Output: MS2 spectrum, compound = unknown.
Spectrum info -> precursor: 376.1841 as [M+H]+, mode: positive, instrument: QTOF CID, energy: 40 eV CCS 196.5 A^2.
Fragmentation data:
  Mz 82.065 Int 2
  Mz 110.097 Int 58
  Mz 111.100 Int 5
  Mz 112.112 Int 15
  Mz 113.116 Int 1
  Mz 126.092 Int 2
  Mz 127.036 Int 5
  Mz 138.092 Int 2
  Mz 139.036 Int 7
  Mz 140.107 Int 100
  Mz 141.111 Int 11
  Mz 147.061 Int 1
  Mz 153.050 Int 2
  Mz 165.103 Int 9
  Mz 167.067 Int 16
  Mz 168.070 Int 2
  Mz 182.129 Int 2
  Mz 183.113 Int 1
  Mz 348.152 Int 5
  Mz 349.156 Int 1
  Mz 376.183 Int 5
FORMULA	C20H23F2N3O2
SMILES	Fc1ccc(C2(c3nc(C4CN5CCCCC5CO4)no3)CCC2)c(F)c1
